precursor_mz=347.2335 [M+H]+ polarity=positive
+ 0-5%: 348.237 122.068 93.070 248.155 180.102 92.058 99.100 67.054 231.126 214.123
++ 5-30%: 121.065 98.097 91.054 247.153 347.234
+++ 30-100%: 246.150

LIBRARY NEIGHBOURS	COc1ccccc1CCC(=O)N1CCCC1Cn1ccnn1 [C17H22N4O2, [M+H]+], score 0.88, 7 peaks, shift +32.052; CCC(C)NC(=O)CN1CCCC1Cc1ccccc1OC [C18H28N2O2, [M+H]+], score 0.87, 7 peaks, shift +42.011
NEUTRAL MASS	346.2256
FORMULA	C20H30N2O3
FRAGMENTS	246.150 C15H20NO2+, 121.065 C8H9O+, 98.097 C6H12N+
GROUPS	amide; methoxy; tertiary amine; benzene ring; pyrrolidine
NAME	2-(2-methoxyphenyl)-N-[(1R,2S)-2-(3-methoxypyrrolidin-1-yl)cyclopentyl]-N-methylacetamide
SMILES	COc1ccccc1CC(=O)N(C)C1CCCC1N1CCC(OC)C1
INSTRUMENT	Bruker timsTOF Pro 2
COLLISION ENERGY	20/40/60 eV combined
CCS	182.7
